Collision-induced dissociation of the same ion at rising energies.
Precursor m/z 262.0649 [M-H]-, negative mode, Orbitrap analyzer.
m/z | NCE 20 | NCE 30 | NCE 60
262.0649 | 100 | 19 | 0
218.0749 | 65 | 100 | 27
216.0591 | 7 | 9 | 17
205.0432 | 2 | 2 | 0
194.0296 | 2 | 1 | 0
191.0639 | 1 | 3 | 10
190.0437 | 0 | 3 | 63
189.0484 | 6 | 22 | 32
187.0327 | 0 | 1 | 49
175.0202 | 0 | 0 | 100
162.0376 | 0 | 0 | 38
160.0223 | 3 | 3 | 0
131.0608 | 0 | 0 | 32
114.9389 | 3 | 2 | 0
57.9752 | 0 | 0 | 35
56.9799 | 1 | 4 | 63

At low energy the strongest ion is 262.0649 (C12H12N3O2S-), but at high energy 175.0202 (C8H5N3S-) outgrows it.
Question: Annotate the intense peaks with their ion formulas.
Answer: 218.0749 C11H12N3S-, 216.0591 C11H10N3S-, 191.0639 C10H11N2S-, 190.0437 C9H8N3S-, 189.0484 C10H9N2S-, 187.0327 C10H7N2S-, 175.0202 C8H5N3S-
Question: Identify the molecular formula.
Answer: C12H13N3O2S
Question: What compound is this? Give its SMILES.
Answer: O=C(O)CNc1ncnc2sc3c(c12)CCCC3
